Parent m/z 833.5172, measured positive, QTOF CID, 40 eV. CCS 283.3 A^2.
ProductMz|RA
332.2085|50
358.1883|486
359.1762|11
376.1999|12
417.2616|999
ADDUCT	[2M+H]+
NEUTRAL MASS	416.2536
FRAGMENTS	417.2616 C21H33N6O3+; 358.1883 C18H24N5O3+; 332.2085 C17H26N5O2+
FORMULA	C21H32N6O3
RDBE	9
SMILES	CC(C)NC(=O)c1cnn2c1CC(CNC(=O)CCc1nc(C(C)(C)C)no1)CC2
